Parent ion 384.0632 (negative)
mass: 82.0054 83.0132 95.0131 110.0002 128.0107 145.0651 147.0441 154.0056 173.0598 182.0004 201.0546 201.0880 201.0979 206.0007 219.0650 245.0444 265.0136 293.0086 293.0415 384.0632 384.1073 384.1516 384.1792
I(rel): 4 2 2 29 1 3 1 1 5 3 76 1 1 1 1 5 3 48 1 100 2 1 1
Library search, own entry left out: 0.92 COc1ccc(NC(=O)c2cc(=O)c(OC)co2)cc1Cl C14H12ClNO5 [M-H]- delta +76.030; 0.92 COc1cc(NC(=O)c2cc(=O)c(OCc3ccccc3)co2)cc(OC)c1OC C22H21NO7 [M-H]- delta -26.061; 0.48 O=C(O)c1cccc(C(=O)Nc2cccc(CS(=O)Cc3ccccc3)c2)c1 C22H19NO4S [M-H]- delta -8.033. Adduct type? [M-H]-. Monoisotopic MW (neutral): 385.0717. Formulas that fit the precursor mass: C11H22Cl2FNO8 (-0.5 ppm), C12H13FN7O5P (+1.3 ppm), C9H18ClF2N3O9 (+1.3 ppm), C20H16ClNO5 (-3.2 ppm), C14H14ClF2N7S (+4.4 ppm); 89 CHNOPSFCl formulas within 5 ppm. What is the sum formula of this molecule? C20H16ClNO5. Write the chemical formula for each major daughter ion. 293.0086 C13H8ClNO5-, 245.0444 C13H9O5-. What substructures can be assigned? amide, methoxy, benzene ring, aryl chloride. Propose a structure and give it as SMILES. COc1ccc(Cl)cc1NC(=O)c1cc(=O)c(OCc2ccccc2)co1. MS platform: Orbitrap ID-X. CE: 20% (normalized).
